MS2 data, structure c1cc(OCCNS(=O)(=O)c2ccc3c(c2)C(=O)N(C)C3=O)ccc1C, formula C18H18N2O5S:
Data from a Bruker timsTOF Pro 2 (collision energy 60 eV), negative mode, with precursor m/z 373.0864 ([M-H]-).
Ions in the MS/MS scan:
ms2 = {107.051: (1000, "C7H7O-"), 106.043: (67, "C7H6O-"), 105.036: (56, "C7H5O-"), 77.040: (27, "C6H5-")}
